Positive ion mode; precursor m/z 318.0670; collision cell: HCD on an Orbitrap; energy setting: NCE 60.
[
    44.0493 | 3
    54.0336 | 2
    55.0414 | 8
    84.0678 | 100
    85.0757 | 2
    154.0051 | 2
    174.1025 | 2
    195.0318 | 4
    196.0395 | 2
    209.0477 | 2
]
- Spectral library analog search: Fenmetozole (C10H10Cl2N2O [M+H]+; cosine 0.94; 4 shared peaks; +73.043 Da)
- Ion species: [M+H]+
- Monoisotopic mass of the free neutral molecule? 317.0601
- Possible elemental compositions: C10H18ClF2N3S2 (-0.5 ppm), C12H16ClN3O3S (-1.2 ppm), C11H5F2N9O (+3.8 ppm), C13H17ClNO4P (+4.3 ppm); 35 CHNOPSFCl formulas within 5 ppm
- What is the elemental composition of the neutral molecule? C12H16ClN3O3S
- Annotate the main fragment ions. 195.0318 C9H8ClN2O+; 84.0678 C4H8N2+; 55.0414 C3H5N+
- Molecular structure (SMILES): Cc1c(OCC2=NCCN2)ccc(Cl)c1NS(C)(=O)=O
- Can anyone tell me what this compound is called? Dabuzalgron
